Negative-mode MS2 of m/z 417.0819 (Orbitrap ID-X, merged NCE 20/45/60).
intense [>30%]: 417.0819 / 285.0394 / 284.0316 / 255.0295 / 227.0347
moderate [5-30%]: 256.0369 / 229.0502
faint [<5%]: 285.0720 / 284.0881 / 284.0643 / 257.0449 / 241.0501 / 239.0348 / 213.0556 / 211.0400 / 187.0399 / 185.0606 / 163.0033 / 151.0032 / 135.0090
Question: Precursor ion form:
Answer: [M-H]-
Question: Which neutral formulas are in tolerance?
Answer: C12H13F3N10O2S (-1.0 ppm), C14H11FN10O5 (-1.5 ppm), C20H18O10 (-2.0 ppm), C12H20ClFN4O9 (-2.6 ppm); 138 CHNOPSFCl formulas within 5 ppm
Question: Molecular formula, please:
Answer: C20H18O10
Question: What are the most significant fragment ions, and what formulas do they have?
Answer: 285.0394 C15H9O6-, 284.0316 C15H8O6-, 255.0295 C14H7O5-
Question: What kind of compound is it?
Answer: Phenylpropanoids and polyketides > Flavonoids > Flavonoid glycosides
Question: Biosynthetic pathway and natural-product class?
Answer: Shikimates and Phenylpropanoids > Flavonoids > Flavonols
Question: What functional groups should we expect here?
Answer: phenol, alcohol, benzene ring
Question: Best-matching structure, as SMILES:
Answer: OCC1OC(Oc2c(-c3ccc(O)cc3)oc3cc(O)cc(O)c3c2=O)C(O)C1O
Question: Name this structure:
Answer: Juglanin
Question: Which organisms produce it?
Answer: Rosa gallica, Polygonum aviculare, Phlebodium decumanum, Rosa rugosa and others
